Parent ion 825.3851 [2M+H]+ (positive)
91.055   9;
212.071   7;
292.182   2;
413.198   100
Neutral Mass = 412.1899
Formula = C25H24N4O2
Precursor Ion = C50H49N8O4+
Fragments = 413.198 C25H25N4O2+, 212.071 C13H10NO2+, 91.055 C7H7+
Smiles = c1cccc2[nH]c(C3CCN(C(=O)c4ccc(OCc5ccccc5)nc4)CC3)nc12
Instrument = Bruker timsTOF Pro 2
Collision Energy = 20/40/60 eV combined
Ccs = 275.8
